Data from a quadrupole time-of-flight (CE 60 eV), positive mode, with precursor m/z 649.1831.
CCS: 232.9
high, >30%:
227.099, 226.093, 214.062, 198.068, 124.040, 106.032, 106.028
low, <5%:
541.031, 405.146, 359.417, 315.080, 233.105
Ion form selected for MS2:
[2M+H]+
Neutral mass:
324.0892
Molecular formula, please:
C13H16N4O4S
In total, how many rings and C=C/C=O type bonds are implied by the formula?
8
Give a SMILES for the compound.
NS(=O)(=O)c1nc(C(=O)NCC(O)C2CC2)n2ccccc12
